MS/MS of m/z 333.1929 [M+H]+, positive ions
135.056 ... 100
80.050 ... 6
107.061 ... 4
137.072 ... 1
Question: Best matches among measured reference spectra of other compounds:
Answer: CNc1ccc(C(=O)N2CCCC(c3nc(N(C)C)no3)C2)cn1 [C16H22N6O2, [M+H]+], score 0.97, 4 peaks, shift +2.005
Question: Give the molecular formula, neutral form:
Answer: C17H24N4O3
Question: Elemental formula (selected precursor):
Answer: C17H25N4O3+
Question: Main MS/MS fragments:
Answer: 135.056 C7H7N2O+; 107.061 C6H7N2+; 80.050 C5H6N+
Question: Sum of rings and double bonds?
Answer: 8
Question: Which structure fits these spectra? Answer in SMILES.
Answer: CNc1ccc(C(=O)N2CCC(C3CCC(C(N)=O)O3)CC2)cn1
Question: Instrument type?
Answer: Bruker timsTOF Pro 2
Question: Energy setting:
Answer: 40 eV
Question: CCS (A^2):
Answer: 176.9
